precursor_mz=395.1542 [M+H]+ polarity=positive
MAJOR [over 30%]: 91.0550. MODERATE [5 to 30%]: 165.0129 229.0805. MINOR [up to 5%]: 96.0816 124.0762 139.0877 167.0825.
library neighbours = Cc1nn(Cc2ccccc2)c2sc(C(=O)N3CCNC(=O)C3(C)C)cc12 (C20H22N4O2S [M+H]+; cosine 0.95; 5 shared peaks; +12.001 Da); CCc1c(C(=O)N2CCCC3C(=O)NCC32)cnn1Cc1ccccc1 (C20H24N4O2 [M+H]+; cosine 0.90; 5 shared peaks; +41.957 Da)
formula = C21H22N4O2S
smiles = Cc1nn(Cc2ccccc2)c2sc(C(=O)N3CCCC4C(=O)NCC43)cc12
instrument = Bruker timsTOF Pro 2
collision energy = 40 eV
ccs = 203.2
